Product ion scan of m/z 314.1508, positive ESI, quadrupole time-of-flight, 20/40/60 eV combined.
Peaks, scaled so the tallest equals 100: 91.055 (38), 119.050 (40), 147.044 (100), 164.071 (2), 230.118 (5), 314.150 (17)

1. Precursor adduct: [M+H]+
2. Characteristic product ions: 91.055 = benzyl/tropylium
3. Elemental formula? C17H19N3O3
4. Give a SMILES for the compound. O=C(NC1CCCC1Oc1cn[nH]c1)c1ccc2c(c1)COC2
